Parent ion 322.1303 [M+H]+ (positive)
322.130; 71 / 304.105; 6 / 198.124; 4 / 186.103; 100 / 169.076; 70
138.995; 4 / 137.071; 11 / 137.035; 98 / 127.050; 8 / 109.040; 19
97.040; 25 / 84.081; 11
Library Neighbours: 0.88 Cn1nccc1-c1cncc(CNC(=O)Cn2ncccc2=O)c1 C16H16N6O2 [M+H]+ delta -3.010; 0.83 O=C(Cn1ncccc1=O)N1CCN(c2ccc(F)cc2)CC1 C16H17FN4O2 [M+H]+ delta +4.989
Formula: C17H15N5O2
Fragments: 186.103 C11H12N3+, 169.076 C11H9N2+, 137.035 C6H5N2O2+
Groups: amide; pyridine
Smiles: O=C(Cn1ncccc1=O)NCc1cccnc1-c1cccnc1
Instrument: Orbitrap ID-X
Collision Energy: NCE 30%
